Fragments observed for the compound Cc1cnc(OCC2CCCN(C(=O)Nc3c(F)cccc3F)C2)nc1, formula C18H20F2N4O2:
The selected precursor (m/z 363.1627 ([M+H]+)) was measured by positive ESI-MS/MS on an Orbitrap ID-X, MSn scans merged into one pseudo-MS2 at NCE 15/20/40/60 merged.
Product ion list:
strong (>30%): 44.049 [C2H6N+] 98.096 [C6H12N+] 253.115 [C13H15F2N2O+]
medium (5-30%): 41.039 [C3H5+] 69.070 [C5H9+] 234.124 [C12H16N3O2+]
weak (<5%): 56.049 [C3H6N+] 81.070 [C6H9+]
